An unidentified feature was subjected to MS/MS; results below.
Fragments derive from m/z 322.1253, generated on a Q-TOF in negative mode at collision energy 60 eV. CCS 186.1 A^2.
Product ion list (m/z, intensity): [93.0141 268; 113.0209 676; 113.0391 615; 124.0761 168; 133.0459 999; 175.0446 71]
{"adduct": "[M-H]-", "neutral_mass": "323.1333", "precursor_ion": "C17H18F2NO3-", "fragments": "133.0459 C9H6F-; 124.0761 C7H10NO-; 113.0391 C9H5-; 113.0209 C6H3F2-; 93.0141 C6H2F-", "formula": "C17H19F2NO3", "rdbe": "8", "groups": "carboxylic acid; amide; benzene ring; aryl fluoride", "smiles": "O=C(O)C1CCC(NC(=O)C2CC2c2cccc(F)c2F)CC1"}
